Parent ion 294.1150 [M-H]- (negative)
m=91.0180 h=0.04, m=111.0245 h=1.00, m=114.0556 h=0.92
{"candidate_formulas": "C15H18FNO4 (+1.0 ppm), C10H19ClFN5O2 (+3.9 ppm), C10H18F5NO3 (+5.4 ppm); 27 CHNOPSFCl formulas within 10 ppm", "formula": "C15H18FNO4", "precursor_ion": "C15H17FNO4-", "smiles": "O=C(O)C1CCCN1C(=O)CCCOc1ccccc1F", "name": "(2R)-1-[4-(2-fluorophenoxy)butanoyl]pyrrolidine-2-carboxylic acid", "instrument": "Bruker timsTOF Pro 2", "collision_energy": "40 eV", "ccs": "246.7"}
